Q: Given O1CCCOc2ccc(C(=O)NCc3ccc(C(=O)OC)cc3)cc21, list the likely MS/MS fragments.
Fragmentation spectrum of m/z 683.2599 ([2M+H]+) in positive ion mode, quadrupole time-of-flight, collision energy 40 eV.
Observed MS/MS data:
149.0609, 115 C9H9O2+; 177.0557, 28 C10H9O3+; 192.0658, 21 C10H10NO3+; 310.1050, 32 C18H16NO4+; 342.1329, 1000 C19H20NO5+
CCS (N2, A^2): 261.8
